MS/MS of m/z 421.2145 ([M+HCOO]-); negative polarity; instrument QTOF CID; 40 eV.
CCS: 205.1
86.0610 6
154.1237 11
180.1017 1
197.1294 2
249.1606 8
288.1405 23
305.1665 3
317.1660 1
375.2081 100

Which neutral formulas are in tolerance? C21H29FN2O3 (+0.2 ppm), C14H29FN8OS (-1.6 ppm), C19H34FO4P (-4.2 ppm), C18H33ClN2O4 (+9.1 ppm); 43 CHNOPSFCl formulas within 10 ppm
What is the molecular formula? C21H29FN2O3
Top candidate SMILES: O1CCC(NC(=O)C2CCN(C(=O)C(C)C)CC2)(c2cccc(F)c2)CC1
Proposed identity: N-[4-(3-fluorophenyl)oxan-4-yl]-1-(2-methylpropanoyl)piperidine-4-carboxamide
